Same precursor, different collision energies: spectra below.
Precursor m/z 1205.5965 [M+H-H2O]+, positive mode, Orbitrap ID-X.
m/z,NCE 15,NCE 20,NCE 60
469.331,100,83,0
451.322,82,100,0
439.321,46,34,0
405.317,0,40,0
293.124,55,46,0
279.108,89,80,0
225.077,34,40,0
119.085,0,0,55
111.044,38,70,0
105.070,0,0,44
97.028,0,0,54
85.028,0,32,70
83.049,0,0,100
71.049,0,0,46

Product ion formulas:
293.124 C12H21O8+, 279.108 C11H19O8+, 111.044 C6H7O2+, 97.028 C5H5O2+, 85.028 C4H5O2+, 83.049 C5H7O+, 71.049 C4H7O+
Neutral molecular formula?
C58H94O27
Candidate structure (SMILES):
CC1OC(OC2C(O)COC(OC3C(C)OC(OC4C(OC(=O)C56CCC(C)(C)CC5C5=CCC7C8(C)CC(O)C(OC9OC(CO)C(O)C(O)C9O)C(C)(CO)C8C(O)CC7(C)C5(C)CC6)OCC(O)C4O)C(O)C3O)C2O)C(O)C(O)C1O
Compound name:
Mi-saponin A
